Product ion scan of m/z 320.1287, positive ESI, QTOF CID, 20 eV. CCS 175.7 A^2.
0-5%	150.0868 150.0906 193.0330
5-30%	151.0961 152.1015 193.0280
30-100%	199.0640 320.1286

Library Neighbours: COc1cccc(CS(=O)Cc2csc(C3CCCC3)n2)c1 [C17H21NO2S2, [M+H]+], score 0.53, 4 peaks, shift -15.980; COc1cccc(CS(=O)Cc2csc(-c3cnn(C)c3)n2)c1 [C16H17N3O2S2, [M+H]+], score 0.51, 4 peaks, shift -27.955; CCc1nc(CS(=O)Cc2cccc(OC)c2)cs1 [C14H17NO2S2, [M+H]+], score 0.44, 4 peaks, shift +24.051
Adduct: [M+Na]+
Formula: C15H23NO3S
Smiles: COc1cccc(CS(=O)C(C)C(=O)NC(C)(C)C)c1
